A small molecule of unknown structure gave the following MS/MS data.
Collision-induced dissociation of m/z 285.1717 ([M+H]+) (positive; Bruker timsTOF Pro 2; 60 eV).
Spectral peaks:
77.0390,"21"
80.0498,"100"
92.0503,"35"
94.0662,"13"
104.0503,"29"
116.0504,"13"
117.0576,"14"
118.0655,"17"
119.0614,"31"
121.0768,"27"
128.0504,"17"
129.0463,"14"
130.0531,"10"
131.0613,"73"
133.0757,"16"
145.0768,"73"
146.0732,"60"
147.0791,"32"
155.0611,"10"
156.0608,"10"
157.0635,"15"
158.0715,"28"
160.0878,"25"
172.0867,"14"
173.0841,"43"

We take [M+H]+, so the intact neutral weighs 285.1717 - 1.0073 = 284.1644 Da.
Searched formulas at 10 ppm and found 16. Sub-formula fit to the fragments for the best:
C13H21FN4O2 -1.5 ppm, 62%
C16H20N4O +2.5 ppm, 99%
C14H25N2O2P -3.3 ppm, 58%
C9H17FN10 +7.9 ppm, 85%
C13H24N4OS -9.4 ppm, 47%
Highest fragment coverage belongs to C16H20N4O, which deviates by +2.5 ppm and has RDBE 9.
Annotated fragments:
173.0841 C9H9N4+, loss of C7H12O
158.0715 C9H8N3+, loss of C7H13NO
145.0768 C9H9N2+, loss of C7H12N2O
131.0613 C8H7N2+, loss of C8H14N2O
121.0768 C7H9N2+, loss of C9H12N2O
119.0614 C7H7N2+, loss of C9H14N2O
104.0503 C7H6N+, loss of C9H15N3O
92.0503 C6H6N+, loss of C10H15N3O
80.0498 C5H6N+, loss of C11H15N3O
The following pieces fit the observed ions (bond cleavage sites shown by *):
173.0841 *Nc1cccc(Nc2cnn(*)c2)c1
158.0715 *c1cccc(Nc2cnn(*)c2)c1
Record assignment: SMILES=c1(Nc2cccc(NC(=O)CC3CCC3)c2)cnn(C)c1; formula=C16H20N4O
